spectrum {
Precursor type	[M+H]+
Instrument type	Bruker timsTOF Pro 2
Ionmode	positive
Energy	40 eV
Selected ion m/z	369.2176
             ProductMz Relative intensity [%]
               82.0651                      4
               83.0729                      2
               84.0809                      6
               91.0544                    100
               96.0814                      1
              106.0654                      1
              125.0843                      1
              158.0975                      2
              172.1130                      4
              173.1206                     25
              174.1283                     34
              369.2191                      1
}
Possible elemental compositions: C22H28N2O3 (+0.9 ppm), C15H25FN8O2 (+5.1 ppm), C17H34F2N2S2 (-7.7 ppm); 46 CHNOPSFCl formulas within 10 ppm
Proposed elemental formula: C22H28N2O3
Can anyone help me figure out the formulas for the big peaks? 174.1283 C12H16N+; 173.1206 C12H15N+; 91.0544 C7H7+; 84.0809 C5H10N+; 82.0651 C5H8N+
Interpret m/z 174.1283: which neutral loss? C10H13NO3
Class-specific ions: 91.0544 = benzyl/tropylium, 84.0809 = tetrahydropyridinium (piperidine type)
SMILES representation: CCOc1ccc(OCC(=O)NC2CCCN(Cc3ccccc3)C2)cc1
